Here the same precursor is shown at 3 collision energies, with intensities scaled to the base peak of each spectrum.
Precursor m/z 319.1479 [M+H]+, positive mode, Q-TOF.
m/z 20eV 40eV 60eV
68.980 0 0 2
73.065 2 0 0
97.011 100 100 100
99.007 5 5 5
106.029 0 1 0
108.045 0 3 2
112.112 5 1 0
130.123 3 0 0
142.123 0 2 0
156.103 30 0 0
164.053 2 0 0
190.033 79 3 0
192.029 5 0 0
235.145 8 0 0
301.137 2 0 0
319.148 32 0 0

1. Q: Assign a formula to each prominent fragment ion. 190.033 C10H8NOS+, 156.103 C8H14NO2+, 97.011 C5H5S+
2. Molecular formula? C17H22N2O2S
3. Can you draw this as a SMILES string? CC1CN(C(=O)c2cccn2Cc2cccs2)CC(C)(C)O1
4. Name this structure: 2,2,6-trimethyl-4-{1-[(thiophen-2-yl)methyl]-1H-pyrrole-2-carbonyl}morpholine
